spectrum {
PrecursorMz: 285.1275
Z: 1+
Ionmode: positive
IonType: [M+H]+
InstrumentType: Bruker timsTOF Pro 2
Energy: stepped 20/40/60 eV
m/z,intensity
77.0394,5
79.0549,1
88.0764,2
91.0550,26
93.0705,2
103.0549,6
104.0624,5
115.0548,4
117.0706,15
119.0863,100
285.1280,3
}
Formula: C13H20N2O3S
Smiles: C1CN(S(=O)(=O)NCCc2ccccc2C)CCO1
